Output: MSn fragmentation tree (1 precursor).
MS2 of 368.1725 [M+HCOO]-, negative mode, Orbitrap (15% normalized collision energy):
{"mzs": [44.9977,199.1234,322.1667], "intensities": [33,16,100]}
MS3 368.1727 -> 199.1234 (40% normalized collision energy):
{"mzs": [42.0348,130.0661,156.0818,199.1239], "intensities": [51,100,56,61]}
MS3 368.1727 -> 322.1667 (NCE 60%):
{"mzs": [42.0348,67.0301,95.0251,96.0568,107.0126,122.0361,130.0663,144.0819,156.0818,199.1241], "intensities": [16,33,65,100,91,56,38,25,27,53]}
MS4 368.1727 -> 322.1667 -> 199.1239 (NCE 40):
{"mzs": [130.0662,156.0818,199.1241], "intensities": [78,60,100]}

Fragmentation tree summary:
C19H22N5O3- -(C6H7N3O3)-> C13H15N2-
C19H22N5O3- -(CH2O2)-> C18H20N5O- -(C5H5N3O)-> C13H15N2-
1. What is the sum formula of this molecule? C18H21N5O
2. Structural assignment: CC1=Nc2ccccc2C12CCN(C(=O)Nc1cnn(C)c1)CC2
